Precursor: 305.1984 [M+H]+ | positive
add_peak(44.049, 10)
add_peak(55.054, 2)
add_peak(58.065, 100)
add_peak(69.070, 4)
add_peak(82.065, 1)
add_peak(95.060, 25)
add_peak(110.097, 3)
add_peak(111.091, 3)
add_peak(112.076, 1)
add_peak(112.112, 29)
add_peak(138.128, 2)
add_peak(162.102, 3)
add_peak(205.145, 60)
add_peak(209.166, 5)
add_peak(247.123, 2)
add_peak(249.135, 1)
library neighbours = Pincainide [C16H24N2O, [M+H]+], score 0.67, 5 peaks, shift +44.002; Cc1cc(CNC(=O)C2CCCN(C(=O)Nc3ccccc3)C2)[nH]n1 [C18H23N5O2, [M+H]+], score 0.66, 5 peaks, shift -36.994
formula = C16H24N4O2
rdbe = 7
smiles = CN1CC(CN2CCCC(COc3ncccn3)C2)CC1=O
instrument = Orbitrap ID-X
collision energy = 60% (normalized)
